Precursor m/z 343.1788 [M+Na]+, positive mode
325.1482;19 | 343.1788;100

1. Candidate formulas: C8H23F3N8O2 (-0.1 ppm), C18H25FN2O2 (-1.3 ppm), C13H26ClFN6 (+1.3 ppm), C19H29O2P (-2.9 ppm), C20H29ClO (-3.5 ppm); 11 CHNOPSFCl formulas within 5 ppm
2. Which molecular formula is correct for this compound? C18H25FN2O2
3. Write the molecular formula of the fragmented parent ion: C18H25FN2NaO2+
4. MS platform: Orbitrap ID-X
5. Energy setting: NCE 20%
